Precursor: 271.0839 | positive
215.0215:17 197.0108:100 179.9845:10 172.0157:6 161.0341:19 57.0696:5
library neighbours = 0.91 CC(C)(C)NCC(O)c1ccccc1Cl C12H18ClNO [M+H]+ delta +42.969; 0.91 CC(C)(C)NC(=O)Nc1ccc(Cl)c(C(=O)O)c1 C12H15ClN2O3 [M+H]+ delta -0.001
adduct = [M+H]+
neutral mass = 270.0771
candidate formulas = C8H13F3N4OS (+1.5 ppm), C12H15ClN2O3 (-1.8 ppm), C9H18O7S (-2.6 ppm); 13 CHNOPSFCl formulas within 5 ppm
formula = C12H15ClN2O3
neutral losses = C4H8 (butene) to 215.0215
diagnostic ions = 57.0696 = butyl cation
groups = carboxylic acid; urea; benzene ring; aryl chloride
smiles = N(C(=O)Nc1cc(C(=O)O)ccc1Cl)C(C)(C)C
name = 3-[(tert-butylcarbamoyl)amino]-4-chlorobenzoic acid
instrument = Orbitrap ID-X
collision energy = NCE 30%
